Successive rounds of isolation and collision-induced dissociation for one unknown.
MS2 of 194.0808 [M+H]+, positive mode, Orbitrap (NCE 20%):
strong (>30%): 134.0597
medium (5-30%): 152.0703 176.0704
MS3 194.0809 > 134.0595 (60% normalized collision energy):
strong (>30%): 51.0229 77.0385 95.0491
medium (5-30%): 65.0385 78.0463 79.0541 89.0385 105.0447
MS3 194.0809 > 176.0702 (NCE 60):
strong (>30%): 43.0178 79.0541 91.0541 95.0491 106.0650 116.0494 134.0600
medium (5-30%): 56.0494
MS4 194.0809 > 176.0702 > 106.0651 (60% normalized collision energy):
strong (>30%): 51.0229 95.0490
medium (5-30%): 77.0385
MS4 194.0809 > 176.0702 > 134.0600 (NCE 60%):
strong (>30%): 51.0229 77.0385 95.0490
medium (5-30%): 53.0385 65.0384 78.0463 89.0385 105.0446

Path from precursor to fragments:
C10H12NO3+ -(C2H4O2)-> C8H8NO+
C10H12NO3+ -(H2O)-> C10H10NO2+ -(C3H2O2)-> C7H8N+
C10H12NO3+ -(H2O)-> C10H10NO2+ -(C2H2O)-> C8H8NO+
Q: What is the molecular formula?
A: C10H11NO3
Q: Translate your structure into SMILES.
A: CC(=O)N(C)c1ccccc1C(=O)O
Q: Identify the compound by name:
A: 2-[acetyl(methyl)amino]benzoic acid
